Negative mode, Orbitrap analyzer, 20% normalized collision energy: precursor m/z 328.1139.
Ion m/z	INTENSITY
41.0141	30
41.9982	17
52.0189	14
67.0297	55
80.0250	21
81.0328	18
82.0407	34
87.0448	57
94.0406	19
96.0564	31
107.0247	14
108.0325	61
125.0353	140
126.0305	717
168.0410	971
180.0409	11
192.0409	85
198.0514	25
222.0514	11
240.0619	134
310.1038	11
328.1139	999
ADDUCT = [M-H]-
FORMULA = C13H19N3O7
FRAGMENTS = 168.0410 C6H6N3O3-, 126.0305 C4H4N3O2-, 125.0353 C5H5N2O2-
CLASS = Pyrimidine nucleosides
SMILES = CC(C)C(=O)OCC1OC(n2ccc(NO)nc2=O)C(O)C1O
